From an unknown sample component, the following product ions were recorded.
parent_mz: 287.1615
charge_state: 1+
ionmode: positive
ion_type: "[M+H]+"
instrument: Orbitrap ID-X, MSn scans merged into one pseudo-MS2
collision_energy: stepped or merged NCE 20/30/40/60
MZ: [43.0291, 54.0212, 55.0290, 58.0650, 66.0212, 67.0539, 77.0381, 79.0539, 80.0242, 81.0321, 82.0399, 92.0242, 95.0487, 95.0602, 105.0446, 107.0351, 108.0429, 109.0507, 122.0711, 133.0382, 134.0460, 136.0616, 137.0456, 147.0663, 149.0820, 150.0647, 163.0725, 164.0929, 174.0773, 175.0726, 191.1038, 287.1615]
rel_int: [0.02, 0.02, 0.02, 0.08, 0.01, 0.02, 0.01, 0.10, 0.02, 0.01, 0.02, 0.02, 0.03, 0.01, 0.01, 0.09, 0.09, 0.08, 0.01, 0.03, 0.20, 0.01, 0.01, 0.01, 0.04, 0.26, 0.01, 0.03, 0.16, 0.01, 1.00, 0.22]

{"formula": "C14H18N6O", "groups": "alcohol, imidazole, pyrimidine", "smiles": "Nc1nc(NC2CC2)c2ncn(C3C=CC(CO)C3)c2n1", "name": "abacavir"}
